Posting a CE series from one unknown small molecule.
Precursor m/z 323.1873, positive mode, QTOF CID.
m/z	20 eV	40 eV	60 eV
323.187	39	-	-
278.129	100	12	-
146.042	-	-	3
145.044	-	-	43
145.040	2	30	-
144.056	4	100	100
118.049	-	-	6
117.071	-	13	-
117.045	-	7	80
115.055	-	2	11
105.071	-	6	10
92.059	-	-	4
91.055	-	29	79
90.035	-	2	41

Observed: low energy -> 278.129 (C17H16N3O+) base peak; high energy -> 144.056 (C8H6N3+) base peak.
Question: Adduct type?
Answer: [M+H]+
Question: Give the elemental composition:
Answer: C19H22N4O
Question: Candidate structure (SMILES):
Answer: CN(C)CC(Cc1ccccc1)NC(=O)c1cccc2cn[nH]c12
Question: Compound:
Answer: N-[1-(dimethylamino)-3-phenylpropan-2-yl]-1H-indazole-7-carboxamide
